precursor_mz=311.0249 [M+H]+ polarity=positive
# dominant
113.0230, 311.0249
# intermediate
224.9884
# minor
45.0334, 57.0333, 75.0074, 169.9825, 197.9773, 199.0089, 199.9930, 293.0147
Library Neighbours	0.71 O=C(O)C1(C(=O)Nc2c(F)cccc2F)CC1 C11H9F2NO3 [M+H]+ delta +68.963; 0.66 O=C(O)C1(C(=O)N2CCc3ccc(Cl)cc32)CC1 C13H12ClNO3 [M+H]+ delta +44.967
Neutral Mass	310.0179
Formula	C13H11ClN2O3S
Smiles	Cc1ccc(Cl)c2sc(NC(=O)C3=COCCO3)nc12
Instrument	Orbitrap ID-X, MSn scans merged into one pseudo-MS2
Collision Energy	stepped or merged NCE 20/40/45/60
